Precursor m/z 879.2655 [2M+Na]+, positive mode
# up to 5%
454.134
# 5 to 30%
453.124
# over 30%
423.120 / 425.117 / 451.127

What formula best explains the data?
C20H21ClN6O3
Instrument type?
Bruker timsTOF Pro 2
Which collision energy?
20/40/60 eV combined
Collision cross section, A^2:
276.5
